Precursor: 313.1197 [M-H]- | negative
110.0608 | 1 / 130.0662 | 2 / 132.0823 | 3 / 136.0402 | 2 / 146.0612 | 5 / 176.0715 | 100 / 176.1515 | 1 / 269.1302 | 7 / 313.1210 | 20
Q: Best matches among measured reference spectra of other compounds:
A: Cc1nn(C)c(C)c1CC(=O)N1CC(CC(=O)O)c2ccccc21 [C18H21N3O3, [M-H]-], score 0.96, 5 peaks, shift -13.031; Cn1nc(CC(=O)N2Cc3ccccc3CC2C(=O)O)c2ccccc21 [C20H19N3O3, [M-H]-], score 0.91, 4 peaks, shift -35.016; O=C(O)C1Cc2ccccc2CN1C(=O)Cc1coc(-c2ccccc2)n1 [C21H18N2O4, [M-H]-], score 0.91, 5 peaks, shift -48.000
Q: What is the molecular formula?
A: C17H18N2O4
Q: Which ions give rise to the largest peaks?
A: 269.1302 C16H17N2O2-, 176.0715 C10H10NO2-, 146.0612 C9H8NO-, 132.0823 C9H10N-
Q: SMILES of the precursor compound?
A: Cc1noc(C)c1CC(=O)N1CC(CC(=O)O)c2ccccc21
Q: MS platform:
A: Bruker timsTOF Pro 2
Q: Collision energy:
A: 20 eV
Q: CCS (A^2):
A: 175.8
